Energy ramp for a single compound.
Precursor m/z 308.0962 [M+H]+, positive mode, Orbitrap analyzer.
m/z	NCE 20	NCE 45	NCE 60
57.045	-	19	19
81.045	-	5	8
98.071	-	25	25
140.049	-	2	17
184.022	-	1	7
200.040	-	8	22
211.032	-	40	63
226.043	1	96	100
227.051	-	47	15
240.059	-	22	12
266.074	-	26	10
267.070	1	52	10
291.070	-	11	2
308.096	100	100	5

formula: C16H13N5S
smiles: Cc1cc(N)n(-c2ncnc3scc(-c4ccccc4)c23)n1
